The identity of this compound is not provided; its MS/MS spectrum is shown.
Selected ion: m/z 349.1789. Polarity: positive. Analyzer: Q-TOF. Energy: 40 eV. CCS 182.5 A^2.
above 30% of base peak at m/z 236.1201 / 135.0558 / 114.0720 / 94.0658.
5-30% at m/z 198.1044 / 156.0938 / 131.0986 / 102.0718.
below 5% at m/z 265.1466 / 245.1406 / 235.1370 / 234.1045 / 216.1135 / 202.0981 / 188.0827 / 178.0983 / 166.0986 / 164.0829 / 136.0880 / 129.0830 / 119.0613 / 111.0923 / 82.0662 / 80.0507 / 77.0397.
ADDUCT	[M+H]+
FORMULA	C16H21FN6O2
SMILES	Cc1nc(CN2CC(F)CC2CNC(=O)c2n[nH]c3c2CCC3)no1
